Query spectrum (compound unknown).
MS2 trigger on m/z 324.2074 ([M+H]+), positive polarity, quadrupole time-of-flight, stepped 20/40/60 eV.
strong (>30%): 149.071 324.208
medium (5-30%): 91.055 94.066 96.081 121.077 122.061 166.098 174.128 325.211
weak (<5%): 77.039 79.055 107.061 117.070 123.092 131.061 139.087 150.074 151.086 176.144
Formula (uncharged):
C20H25N3O
Q: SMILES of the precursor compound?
CC(C)c1ncncc1C(=O)NC1CCC(c2ccccc2)CC1
